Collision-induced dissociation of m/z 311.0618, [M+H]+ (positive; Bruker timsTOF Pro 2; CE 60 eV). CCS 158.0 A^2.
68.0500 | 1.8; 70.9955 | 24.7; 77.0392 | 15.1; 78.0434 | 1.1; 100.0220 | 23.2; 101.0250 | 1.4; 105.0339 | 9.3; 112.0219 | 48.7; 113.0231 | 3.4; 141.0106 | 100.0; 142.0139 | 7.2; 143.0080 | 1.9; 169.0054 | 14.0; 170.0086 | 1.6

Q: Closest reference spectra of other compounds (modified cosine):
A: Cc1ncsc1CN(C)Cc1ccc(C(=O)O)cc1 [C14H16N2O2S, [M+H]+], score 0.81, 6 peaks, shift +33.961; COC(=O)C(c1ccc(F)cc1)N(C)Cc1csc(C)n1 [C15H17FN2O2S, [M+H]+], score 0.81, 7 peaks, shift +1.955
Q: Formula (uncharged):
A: C14H15ClN2O2S
Q: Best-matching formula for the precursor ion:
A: C14H16ClN2O2S+
Q: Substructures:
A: carboxylic acid, tertiary amine, benzene ring, thiazole, aryl chloride
Q: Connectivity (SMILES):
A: Cc1ncc(CN(C)Cc2ccc(C(=O)O)c(Cl)c2)s1
